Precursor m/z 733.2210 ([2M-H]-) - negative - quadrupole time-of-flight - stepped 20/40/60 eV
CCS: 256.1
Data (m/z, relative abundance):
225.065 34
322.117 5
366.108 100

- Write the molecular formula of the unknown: C17H16F3N3O3
- Which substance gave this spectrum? 1-[1-(2-methylphenyl)-5-(trifluoromethyl)-1H-pyrazole-4-carbonyl]pyrrolidine-3-carboxylic acid
- Structure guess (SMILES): C1C(C(=O)O)CCN1C(=O)c1cnn(-c2ccccc2C)c1C(F)(F)F
